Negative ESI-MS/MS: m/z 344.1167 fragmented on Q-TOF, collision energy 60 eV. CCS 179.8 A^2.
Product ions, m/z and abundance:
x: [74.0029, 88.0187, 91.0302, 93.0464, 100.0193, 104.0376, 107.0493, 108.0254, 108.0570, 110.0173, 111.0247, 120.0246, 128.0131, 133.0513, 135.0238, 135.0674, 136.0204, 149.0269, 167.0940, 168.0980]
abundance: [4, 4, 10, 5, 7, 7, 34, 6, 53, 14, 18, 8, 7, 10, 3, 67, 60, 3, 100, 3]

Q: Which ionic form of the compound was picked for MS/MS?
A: [M-H]-
Q: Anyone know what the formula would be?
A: C16H16FN5O3
Q: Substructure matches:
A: amide; methoxy; benzene ring; pyrrolidine; aryl fluoride
Q: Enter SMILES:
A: COC1CN(C(=O)Cc2noc3ccc(F)cc23)CC1c1c[nH]nn1
